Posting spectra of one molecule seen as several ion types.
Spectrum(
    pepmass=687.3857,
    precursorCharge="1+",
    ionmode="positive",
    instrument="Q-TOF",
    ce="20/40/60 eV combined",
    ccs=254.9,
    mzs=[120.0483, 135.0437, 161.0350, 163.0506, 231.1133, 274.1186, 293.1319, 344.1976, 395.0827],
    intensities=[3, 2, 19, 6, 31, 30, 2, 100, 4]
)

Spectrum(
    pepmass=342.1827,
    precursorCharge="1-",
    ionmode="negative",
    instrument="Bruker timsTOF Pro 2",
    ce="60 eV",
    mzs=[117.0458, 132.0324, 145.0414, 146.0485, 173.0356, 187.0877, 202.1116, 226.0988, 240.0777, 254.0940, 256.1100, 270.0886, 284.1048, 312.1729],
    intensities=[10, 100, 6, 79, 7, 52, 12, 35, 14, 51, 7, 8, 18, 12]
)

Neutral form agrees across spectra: 343.1892 from 687.3857 as [2M+H]+; 343.1900 from 342.1827 as [M-H]-.
formula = C19H25N3O3
fragments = from the [2M+H]+ precursor, 344.1976 C19H26N3O3+; 274.1186 C14H16N3O3+; 231.1133 C13H15N2O2+; 163.0506 C8H7N2O2+; 161.0350 C8H5N2O2+
smiles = CC(C)(C)Cn1c(=O)[nH]c2cccc(C(=O)N3CCC4(COC4)C3)c21
name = 1-(2,2-dimethylpropyl)-7-{2-oxa-6-azaspiro[3.4]octane-6-carbonyl}-2,3-dihydro-1H-1,3-benzodiazol-2-one
